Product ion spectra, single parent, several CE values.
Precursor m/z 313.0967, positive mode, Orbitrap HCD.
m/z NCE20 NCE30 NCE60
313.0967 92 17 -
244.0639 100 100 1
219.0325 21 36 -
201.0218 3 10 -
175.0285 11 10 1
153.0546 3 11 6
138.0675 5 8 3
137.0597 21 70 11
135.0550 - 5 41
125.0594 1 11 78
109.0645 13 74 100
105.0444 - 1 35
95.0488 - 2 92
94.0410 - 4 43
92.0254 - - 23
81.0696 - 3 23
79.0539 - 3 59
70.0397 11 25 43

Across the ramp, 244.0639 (C10H14NO4S+) is the base peak at the low end and 109.0645 (C7H9O+) at the high end.
- Selected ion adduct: [M+H]+
- Note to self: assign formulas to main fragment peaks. 244.0639 C10H14NO4S+; 219.0325 C9H7N4OS+; 175.0285 C4H7N4O2S+; 137.0597 C8H9O2+; 125.0594 C7H9O2+; 109.0645 C7H9O+; 95.0488 C6H7O+; 81.0696 C6H9+
- Deduce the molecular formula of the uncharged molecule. C12H16N4O4S
- What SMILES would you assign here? COc1ccc(S(=O)(=O)NCCn2cncn2)cc1OC
